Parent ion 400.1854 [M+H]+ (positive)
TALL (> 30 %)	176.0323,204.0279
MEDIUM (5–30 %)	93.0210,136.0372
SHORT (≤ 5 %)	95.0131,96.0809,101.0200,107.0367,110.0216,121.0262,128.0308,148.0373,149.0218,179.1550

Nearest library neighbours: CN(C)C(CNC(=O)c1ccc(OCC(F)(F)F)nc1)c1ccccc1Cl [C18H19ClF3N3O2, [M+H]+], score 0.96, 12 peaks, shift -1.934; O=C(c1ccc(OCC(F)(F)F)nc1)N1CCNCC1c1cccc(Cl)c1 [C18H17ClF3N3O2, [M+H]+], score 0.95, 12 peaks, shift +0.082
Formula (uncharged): C19H24F3N3O3
Output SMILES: c1cc(OCC(F)(F)F)ncc1C(=O)N1CCC(CN2CCCCC2=O)CC1
Instrument: Bruker timsTOF Pro 2
CE: 60 eV
Collision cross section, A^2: 194.5
